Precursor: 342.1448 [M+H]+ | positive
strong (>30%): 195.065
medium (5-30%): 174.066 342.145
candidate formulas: C18H19N3O4 (-0.1 ppm), C18H25ClFNS (-1.5 ppm), C12H25Cl2N5O2 (-3.0 ppm), C15H20FN3O5 (-3.4 ppm), C13H28ClN3OS2 (+3.8 ppm); 28 CHNOPSFCl formulas within 5 ppm
formula: C18H19N3O4
precursor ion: C18H20N3O4+
smiles: COc1cc(C(=O)Nc2nc3ccccc3n2C)cc(OC)c1OC
instrument: Orbitrap ID-X
collision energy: NCE 30%
